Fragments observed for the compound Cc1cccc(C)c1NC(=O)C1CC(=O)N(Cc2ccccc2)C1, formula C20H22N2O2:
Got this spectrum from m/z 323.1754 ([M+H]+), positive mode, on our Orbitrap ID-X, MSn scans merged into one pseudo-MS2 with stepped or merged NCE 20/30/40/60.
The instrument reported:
91.054; 1.000 <C7H7+> | 65.038; 0.438 | 323.175; 0.097 <C20H23N2O2+> | 120.080; 0.076 <C8H10N+> | 63.023; 0.045 | 51.023; 0.045 <C4H3+> | 118.065; 0.030 <C8H8N+> | 41.039; 0.025 <C3H5+>
